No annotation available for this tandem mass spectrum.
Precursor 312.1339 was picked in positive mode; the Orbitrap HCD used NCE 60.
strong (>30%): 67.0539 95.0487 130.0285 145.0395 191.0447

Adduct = [M+H]+
Neutral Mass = 311.1270
Precursor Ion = C17H18N3O3+
Fragments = 145.0395 C8H5N2O+, 130.0285 C8H4NO+, 95.0487 C6H7O+, 67.0539 C5H7+
Formula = C17H17N3O3
Rdbe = 11
Groups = amide; benzene ring; furan
Smiles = CCn1nc(C(=O)NC(C)c2ccco2)c2ccccc2c1=O
